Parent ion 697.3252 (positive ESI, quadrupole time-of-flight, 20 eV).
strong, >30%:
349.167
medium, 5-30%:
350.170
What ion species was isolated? [2M+H]+
Molecular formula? C20H20N4O2
Which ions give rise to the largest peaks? 349.167 C20H21N4O2+
